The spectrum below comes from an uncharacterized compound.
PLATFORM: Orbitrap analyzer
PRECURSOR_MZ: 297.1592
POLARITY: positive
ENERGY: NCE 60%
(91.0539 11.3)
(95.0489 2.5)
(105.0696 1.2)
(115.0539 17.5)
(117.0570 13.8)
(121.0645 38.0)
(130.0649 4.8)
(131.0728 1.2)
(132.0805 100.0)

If [M+H]+ is correct, the neutral compound is 297.1592 - 1.0073 = 296.1519 Da.
11 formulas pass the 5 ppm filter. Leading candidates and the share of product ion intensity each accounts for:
C13H21ClN6 +1.0 ppm, 79%
C18H20N2O2 -1.9 ppm, 100%
C11H17FN8O +3.3 ppm, 100%
Coverage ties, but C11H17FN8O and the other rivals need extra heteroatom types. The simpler C18H20N2O2 is right (-1.9 ppm; RDBE 10).
Can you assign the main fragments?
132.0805 C9H10N+, loss of C9H11NO2
121.0645 C8H9O+, loss of C10H12N2O
117.0570 C8H7N+, loss of C10H14NO2
115.0539 C9H7+, loss of C9H14N2O2
91.0539 C7H7+, loss of C11H14N2O2; benzyl/tropylium
This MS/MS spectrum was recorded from COc1cccc(CC(=O)NC2Cc3ccccc3C2N)c1, which has the formula C18H20N2O2.
